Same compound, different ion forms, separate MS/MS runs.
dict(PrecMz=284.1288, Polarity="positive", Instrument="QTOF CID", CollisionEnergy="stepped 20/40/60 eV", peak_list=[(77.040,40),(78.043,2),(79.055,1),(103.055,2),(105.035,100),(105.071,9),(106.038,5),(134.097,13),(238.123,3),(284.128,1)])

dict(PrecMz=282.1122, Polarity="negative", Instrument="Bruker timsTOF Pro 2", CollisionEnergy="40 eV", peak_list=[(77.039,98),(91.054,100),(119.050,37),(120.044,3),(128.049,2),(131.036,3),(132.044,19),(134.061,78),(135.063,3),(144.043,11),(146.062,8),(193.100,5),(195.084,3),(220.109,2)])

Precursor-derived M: 283.1215 from 284.1288 as [M+H]+, 283.1195 from 282.1122 as [M-H]-.
Q: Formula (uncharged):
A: C17H17NO3
Q: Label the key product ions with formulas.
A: from the [M-H]- precursor, 134.061 C8H8NO-; 132.044 C8H6NO-; 119.050 C8H7O-; 91.054 C7H7-; 77.039 C6H5-
Q: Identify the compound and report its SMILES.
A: O=C(O)CN(CCc1ccccc1)C(=O)c1ccccc1
